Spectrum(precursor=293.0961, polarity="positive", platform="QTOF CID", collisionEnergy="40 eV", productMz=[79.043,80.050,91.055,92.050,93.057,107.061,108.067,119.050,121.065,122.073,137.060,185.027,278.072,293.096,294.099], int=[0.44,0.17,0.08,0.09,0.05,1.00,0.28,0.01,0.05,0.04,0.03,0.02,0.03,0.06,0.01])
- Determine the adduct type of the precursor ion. [M+H]+
- Which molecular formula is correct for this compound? C14H16N2O3S
- Which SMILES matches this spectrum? COc1ccc(S(=O)(=O)NCc2cccnc2)cc1C
